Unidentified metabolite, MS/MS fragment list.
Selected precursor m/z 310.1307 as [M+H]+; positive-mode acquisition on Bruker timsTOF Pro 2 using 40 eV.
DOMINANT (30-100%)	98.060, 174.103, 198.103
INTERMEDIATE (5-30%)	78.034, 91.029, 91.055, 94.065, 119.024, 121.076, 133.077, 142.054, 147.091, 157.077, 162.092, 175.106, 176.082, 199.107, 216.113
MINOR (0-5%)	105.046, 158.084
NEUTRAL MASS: 309.1226
FORMULA: C16H15N5O2
GROUPS: amide, benzene ring, pyridine, morpholine
NAME: 2-phenyl-4-{[1,2,3,4]tetrazolo[1,5-a]pyridine-6-carbonyl}morpholine
SMILES: O=C(c1ccc2nnnn2c1)N1CCOC(c2ccccc2)C1
